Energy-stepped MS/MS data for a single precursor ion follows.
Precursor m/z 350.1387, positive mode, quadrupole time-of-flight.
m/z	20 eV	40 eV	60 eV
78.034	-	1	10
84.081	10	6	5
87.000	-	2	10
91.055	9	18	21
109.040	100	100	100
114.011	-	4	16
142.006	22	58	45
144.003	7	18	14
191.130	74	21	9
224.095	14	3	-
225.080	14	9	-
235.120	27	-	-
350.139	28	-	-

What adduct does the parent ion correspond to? [M+H]+. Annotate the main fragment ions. 235.120 C11H15N4O2+; 225.080 C11H14ClN2O+; 224.095 C11H15ClN3+; 191.130 C10H15N4+; 142.006 C6H5ClNO+; 114.011 C5H5ClN+; 109.040 C5H5N2O+; 78.034 C5H4N+. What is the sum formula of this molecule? C16H20ClN5O2. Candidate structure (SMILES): Cn1cc(C(=O)NCC2CCCN2C(=O)c2cc(Cl)cn2C)cn1.
